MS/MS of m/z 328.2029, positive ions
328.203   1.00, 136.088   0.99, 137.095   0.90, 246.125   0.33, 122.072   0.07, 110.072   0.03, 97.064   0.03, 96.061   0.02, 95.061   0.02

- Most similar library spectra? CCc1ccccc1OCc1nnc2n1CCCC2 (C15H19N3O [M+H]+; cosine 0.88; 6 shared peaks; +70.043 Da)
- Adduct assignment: [M+H]+
- Candidate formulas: C11H27ClFN7O (+2.0 ppm), C19H25N3O2 (+2.9 ppm), C13H27F2N3O4 (-4.1 ppm), C9H23F2N9O2 (+4.1 ppm); 27 CHNOPSFCl formulas within 10 ppm
- Top-ranked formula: C19H25N3O2
- Assign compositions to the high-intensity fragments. 246.125 C13H16N3O2+; 137.095 C9H13O+; 136.088 C7H10N3+; 122.072 C6H8N3+; 110.072 C5H8N3+
- Please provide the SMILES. c1cc(OC2CCCCC2)ccc1OCc1nnc2n1CCCC2
- Instrument: Bruker timsTOF Pro 2
- Collision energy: 20/40/60 eV combined
- CCS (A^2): 192.4
